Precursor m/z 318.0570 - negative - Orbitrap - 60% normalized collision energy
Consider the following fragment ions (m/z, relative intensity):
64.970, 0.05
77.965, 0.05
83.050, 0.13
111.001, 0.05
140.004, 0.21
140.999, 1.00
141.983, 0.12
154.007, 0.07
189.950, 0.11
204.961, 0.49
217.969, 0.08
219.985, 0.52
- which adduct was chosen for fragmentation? [M-H]-
- What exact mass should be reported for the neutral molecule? 319.0645
- Parent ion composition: C13H17ClNO4S-
- Identify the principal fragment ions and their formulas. 219.985 C7H7ClNO3S-, 140.004 C7H5ClO-, 83.050 C5H7O-
- Identify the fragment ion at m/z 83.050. C5H7O-
- Assign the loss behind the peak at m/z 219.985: C6H10O
- What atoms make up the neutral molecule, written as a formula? C13H18ClNO4S
- Rings/DBs: 5
- What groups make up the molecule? alcohol, methoxy, sulfonamide, benzene ring, aryl chloride
- Structure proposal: COc1ccc(S(=O)(=O)NCCC(O)C2CC2)cc1Cl
